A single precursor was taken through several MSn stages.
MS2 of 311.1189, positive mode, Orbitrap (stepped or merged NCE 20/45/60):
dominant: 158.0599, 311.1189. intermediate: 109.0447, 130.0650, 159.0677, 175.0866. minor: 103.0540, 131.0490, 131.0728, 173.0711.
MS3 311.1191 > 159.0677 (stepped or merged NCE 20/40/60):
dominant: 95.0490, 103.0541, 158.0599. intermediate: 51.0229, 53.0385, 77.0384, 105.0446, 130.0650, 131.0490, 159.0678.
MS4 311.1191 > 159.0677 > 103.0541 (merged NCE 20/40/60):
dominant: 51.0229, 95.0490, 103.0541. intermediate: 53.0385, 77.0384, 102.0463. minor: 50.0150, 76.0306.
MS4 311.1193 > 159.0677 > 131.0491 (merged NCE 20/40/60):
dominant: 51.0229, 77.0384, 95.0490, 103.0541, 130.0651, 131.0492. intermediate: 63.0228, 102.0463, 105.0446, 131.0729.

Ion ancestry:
C18H16FN2O2+ -(C8H7FNO)-> C10H9NO+ -(C2H2NO)-> C8H7+
C18H16FN2O2+ -(C8H7FNO)-> C10H9NO+ -(CH2N)-> C9H7O+
Which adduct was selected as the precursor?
[M+H]+
Which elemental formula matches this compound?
C18H15FN2O2
Structure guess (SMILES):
O=C(Cc1ccc(F)cc1)NCc1ccc(-c2ccoc2)nc1
